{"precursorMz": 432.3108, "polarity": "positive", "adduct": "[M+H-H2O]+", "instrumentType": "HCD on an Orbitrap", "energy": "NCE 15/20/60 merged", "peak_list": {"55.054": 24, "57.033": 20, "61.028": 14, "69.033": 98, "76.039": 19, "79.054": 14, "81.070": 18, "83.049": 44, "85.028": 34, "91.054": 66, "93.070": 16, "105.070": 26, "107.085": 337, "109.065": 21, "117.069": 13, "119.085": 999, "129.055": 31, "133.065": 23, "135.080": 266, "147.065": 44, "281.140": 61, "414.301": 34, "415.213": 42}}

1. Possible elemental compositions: C26H43NO5 (-0.1 ppm), C19H43N7O3S (-1.6 ppm), C27H47NS2 (-2.0 ppm), C23H44FNO6 (-2.6 ppm), C24H48FNOS2 (-4.6 ppm); 14 CHNOPSFCl formulas within 5 ppm
2. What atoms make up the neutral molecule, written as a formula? C26H43NO5
3. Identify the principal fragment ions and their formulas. 414.301 C26H40NO3+, 135.080 C9H11O+, 119.085 C9H11+, 107.085 C8H11+, 91.054 C7H7+, 85.028 C4H5O2+, 83.049 C5H7O+, 69.033 C4H5O+
4. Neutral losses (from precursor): H2O (water) to 414.301
5. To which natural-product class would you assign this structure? Terpenoids; Steroids
6. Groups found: carboxylic acid, amide, alcohol, steroid-type tetracycle
7. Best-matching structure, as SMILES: CC(CCC(=O)NCC(=O)O)C1CCC2C3CCC4CC(O)CCC4(C)C3CC(O)C12C
8. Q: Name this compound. Glycodeoxycholic acid
9. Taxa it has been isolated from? Streptomyces nigra, Caenorhabditis elegans
